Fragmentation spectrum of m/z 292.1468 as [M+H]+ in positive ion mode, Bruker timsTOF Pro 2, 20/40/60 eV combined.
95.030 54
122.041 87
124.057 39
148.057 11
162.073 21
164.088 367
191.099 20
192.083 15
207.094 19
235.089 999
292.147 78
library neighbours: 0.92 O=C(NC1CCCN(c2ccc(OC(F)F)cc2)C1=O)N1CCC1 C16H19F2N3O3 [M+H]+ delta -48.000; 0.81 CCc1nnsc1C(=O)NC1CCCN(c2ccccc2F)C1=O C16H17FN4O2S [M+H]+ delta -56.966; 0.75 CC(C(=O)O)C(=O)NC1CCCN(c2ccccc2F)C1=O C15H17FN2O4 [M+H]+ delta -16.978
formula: C15H18FN3O2
precursor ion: C15H19FN3O2+
fragments: 235.089 C12H12FN2O2+, 164.088 C10H11FN+, 124.057 C7H7FN+, 122.041 C7H5FN+, 95.030 C6H4F+
smiles: O=C(NC1CCCN(c2cccc(F)c2)C1=O)N1CCC1
